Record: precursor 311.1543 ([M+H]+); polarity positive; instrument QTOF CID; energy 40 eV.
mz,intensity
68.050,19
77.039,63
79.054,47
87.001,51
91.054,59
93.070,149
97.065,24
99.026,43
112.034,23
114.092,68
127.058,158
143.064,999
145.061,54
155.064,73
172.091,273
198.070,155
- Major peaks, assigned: 198.070 C8H12N3OS+, 172.091 C7H14N3S+, 155.064 C7H11N2S+, 143.064 C6H11N2S+, 114.092 C6H12NO+
- Precursor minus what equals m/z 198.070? C6H11NO
- Identify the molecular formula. C14H22N4O2S
- Annotated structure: CC(C)(C)c1nnc(CNC(=O)NC2CC3CCC2O3)s1
- What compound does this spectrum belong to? 3-[(5-tert-butyl-1,3,4-thiadiazol-2-yl)methyl]-1-{7-oxabicyclo[2.2.1]heptan-2-yl}urea
